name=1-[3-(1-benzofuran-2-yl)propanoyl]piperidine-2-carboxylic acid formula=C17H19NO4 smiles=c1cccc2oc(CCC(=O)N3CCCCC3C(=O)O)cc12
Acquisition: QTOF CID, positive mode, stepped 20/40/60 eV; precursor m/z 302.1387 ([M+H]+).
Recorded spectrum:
strong (>30%): 84.0812 130.0871 131.0498
medium (5-30%): 256.1343 302.1400
weak (<5%): 77.0392 103.0546 284.1289
CCS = 170.2
